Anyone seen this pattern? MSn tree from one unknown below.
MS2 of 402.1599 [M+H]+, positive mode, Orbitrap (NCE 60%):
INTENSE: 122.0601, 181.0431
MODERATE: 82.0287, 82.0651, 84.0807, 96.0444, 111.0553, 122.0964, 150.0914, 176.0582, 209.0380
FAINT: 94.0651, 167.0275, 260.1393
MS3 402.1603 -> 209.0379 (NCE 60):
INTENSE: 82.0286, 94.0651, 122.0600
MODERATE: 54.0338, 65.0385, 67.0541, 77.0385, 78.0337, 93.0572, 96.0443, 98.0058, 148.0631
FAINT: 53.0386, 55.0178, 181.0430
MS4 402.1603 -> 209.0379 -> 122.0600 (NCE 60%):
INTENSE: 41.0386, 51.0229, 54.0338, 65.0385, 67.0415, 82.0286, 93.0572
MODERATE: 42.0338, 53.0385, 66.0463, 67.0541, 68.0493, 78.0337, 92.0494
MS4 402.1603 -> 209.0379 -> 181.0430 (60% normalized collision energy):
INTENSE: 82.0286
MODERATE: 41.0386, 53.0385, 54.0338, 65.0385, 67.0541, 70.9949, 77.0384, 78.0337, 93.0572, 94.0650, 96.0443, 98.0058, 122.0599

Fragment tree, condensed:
C19H24N5O3S+ -(C10H15N3O)-> C9H9N2O2S+ -(C2HNOS)-> C7H8NO+
C19H24N5O3S+ -(C10H15N3O)-> C9H9N2O2S+ -(CO)-> C8H9N2OS+
1. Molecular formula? C19H23N5O3S
2. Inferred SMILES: Cc1ccc(OCC2CCN(C(=O)CC3CSc4ncc(C)c(=O)n43)C2)nn1
